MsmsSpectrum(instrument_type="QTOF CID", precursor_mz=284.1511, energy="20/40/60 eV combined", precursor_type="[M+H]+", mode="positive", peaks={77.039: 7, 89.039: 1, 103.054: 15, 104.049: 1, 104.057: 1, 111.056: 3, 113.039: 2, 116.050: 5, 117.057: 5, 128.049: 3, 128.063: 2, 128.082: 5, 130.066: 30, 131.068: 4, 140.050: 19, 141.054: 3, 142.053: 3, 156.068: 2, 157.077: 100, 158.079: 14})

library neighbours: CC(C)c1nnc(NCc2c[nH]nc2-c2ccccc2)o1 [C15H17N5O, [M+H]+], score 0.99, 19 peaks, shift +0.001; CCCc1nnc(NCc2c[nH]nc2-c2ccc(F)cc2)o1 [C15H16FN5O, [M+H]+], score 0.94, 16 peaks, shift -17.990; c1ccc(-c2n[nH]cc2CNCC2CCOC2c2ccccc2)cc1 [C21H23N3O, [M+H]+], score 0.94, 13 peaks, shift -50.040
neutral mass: 283.1433
formula: C15H17N5O
fragments: 157.077 C10H9N2+; 140.050 C10H6N+; 128.082 C5H10N3O+; 77.039 C6H5+
smiles: CCCc1nnc(NCc2c[nH]nc2-c2ccccc2)o1
